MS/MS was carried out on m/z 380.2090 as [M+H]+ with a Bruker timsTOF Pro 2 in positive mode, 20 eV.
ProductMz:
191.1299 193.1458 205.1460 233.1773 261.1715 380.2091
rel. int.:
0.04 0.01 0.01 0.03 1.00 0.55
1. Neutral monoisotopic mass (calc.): 379.2008
2. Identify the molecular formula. C21H25N5O2
3. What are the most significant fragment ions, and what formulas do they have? 261.1715 C14H21N4O+, 233.1773 C13H21N4+, 191.1299 C10H15N4+
4. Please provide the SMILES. CC(C)(Oc1ccc(C#N)cc1)C(=O)N1CCCC(c2n[nH]c(C3CC3)n2)C1
5. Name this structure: 4-({1-[3-(5-cyclopropyl-1H-1,2,4-triazol-3-yl)piperidin-1-yl]-2-methyl-1-oxopropan-2-yl}oxy)benzonitrile
